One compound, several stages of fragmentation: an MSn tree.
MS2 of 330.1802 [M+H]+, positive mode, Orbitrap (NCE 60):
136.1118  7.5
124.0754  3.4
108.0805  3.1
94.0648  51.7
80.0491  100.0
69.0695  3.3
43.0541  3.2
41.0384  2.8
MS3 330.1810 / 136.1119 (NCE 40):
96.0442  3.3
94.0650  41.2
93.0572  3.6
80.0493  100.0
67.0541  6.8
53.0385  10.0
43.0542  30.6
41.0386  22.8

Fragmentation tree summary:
C18H24N3O3+, minus C9H10N2O3 gives C9H14N+
formula: C18H23N3O3
smiles: C(=O)(Nc1cc(C(N)=O)ccc1OC)C(CC(C)C)n1cccc1
